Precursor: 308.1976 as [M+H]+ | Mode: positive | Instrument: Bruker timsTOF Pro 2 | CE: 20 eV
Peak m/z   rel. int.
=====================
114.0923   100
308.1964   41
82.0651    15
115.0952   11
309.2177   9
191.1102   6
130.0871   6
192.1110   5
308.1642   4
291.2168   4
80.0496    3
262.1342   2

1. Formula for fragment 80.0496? C5H6N+
2. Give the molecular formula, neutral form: C16H25N3O3
3. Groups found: amide, tertiary amine, piperazine, morpholine, furan
4. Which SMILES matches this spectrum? Cc1occc1C(=O)N1CCOC(CN2CCN(C)CC2)C1
